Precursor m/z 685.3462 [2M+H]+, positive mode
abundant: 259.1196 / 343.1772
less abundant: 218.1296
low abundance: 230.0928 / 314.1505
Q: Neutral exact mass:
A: 342.1692
Q: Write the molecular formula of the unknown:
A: C18H22N4O3
Q: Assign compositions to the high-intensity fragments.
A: 343.1772 C18H23N4O3+; 259.1196 C13H15N4O2+; 218.1296 C12H16N3O+
Q: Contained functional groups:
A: amide; lactam; benzene ring
Q: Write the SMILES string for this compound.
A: c1(-c2ccc(NC(=O)C3CCC(=O)NC3)cc2)noc(C(C)(C)C)n1
Q: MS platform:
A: Bruker timsTOF Pro 2
Q: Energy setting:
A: 40 eV
Q: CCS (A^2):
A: 272.0
